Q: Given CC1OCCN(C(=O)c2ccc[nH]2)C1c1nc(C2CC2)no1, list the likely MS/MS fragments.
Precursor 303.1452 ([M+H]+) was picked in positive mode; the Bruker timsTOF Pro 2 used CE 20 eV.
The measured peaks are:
```text
94.029: 1.00 = C5H4NO+
100.076: 0.80 = C5H10NO+
210.124: 0.67 = C10H16N3O2+
193.098: 0.20 = C10H13N2O2+
303.145: 0.06 = C15H19N4O3+
208.109: 0.03 = C10H14N3O2+
```
